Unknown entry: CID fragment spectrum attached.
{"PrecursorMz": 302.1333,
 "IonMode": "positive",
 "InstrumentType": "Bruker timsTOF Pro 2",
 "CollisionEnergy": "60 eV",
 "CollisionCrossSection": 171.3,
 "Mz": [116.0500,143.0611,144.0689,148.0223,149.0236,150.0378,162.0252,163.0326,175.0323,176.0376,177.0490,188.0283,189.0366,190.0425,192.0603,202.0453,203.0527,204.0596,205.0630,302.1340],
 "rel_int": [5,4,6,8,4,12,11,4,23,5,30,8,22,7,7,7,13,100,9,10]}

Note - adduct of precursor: [M+H]+
Assign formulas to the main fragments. 204.0596 C10H10N3S+; 188.0283 C9H6N3S+; 177.0490 C9H9N2S+; 175.0323 C9H7N2S+; 162.0252 C8H6N2S+
Ion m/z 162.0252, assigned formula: C8H6N2S+
MolecularFormula: C16H19N3OS
From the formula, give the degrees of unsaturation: 9
SMILES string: c1nc(N2CCC3(CCOC3)C2)c2c3c(sc2n1)CCC3
